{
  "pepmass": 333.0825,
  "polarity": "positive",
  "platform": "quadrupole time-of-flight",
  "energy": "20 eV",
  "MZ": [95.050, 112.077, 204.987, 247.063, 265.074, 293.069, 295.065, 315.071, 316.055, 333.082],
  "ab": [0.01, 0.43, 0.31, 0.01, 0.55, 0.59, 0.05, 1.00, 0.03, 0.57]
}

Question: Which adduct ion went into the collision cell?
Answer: [M+H]+
Question: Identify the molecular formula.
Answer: C14H15ClF2N2O3
Question: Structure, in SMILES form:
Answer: Clc1ccc(OC(F)F)c(C(=O)NCC2CCCC(=O)N2)c1
